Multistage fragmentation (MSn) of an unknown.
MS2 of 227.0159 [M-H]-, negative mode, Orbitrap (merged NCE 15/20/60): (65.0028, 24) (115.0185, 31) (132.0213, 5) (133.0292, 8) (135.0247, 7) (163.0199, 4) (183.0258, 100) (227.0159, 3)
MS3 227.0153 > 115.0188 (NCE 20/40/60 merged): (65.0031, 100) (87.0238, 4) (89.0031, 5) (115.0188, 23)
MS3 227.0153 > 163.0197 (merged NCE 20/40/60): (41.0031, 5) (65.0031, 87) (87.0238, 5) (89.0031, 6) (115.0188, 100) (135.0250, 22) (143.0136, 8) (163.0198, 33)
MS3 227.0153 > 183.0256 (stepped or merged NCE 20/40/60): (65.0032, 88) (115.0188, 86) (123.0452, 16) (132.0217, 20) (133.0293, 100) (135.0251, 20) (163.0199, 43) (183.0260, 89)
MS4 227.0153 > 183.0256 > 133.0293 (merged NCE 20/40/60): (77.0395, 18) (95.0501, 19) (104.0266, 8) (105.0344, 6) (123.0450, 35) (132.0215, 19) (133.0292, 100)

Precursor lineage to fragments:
C10H5F2O4- -(C2H2F2O3)-> C8H3O-
C10H5F2O4- -(CHFO2)-> C9H4FO2-
C10H5F2O4- -(CO2)-> C9H5F2O2- -(CF2)-> C8H5O2-
{"formula": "C10H6F2O4", "smiles": "c1cc(OC(F)F)cc2oc(C(=O)O)cc12"}
